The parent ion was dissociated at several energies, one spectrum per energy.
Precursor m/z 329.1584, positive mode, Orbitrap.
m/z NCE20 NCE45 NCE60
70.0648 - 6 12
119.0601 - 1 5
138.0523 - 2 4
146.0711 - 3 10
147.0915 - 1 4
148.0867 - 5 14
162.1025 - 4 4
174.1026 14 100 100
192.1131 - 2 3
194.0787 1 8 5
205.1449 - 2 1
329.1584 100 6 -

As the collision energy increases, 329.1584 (C15H20F3N4O+) gives way to 174.1026 (C10H12N3+) as the dominant ion.
- Determine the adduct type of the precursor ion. [M+H]+
- what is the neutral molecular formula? C15H19F3N4O
- Candidate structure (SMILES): CN(C(=O)CCC(F)(F)F)C1CN(c2cc3c(nn2)CCC3)C1
